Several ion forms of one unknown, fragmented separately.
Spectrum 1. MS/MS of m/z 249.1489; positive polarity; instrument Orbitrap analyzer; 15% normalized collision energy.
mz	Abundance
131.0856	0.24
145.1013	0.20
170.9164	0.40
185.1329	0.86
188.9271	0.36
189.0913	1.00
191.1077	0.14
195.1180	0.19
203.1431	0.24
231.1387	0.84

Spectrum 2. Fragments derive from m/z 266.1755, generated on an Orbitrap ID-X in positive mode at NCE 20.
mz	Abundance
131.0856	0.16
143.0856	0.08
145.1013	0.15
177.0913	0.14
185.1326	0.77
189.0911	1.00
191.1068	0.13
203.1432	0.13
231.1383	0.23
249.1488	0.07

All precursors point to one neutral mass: 248.1416 from 249.1489 as [M+H]+; 248.1417 from 266.1755 as [M+NH4]+.
Formula: C15H20O3
Fragments: from the [M+H]+ precursor, 231.1387 C15H19O2+; 203.1431 C14H19O+; 189.0913 C12H13O2+; 185.1329 C14H17+; 131.0856 C10H11+
Name: Arteannuin B
Smiles: C=C1C(=O)OC23C1CCC(C)C2CCC1(C)OC13
Main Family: Asteraceae
